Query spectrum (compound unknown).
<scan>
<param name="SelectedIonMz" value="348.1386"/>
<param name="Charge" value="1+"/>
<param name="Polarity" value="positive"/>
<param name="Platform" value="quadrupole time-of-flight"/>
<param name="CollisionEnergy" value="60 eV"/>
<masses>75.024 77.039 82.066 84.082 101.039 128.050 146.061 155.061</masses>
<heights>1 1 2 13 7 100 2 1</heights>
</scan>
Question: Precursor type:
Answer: [M+H]+
Question: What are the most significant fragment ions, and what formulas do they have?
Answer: 128.050 C9H6N+; 84.082 C5H10N+
Question: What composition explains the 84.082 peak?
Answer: C5H10N+
Question: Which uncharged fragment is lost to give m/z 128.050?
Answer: C8H16N2O3S
Question: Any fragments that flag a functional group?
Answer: 84.082 = tetrahydropyridinium (piperidine type)
Question: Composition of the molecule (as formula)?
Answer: C17H21N3O3S
Question: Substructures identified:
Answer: amide, sulfonamide, benzene ring, pyridine, piperidine
Question: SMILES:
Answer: CCS(=O)(=O)N1CCC(NC(=O)c2nccc3ccccc23)CC1
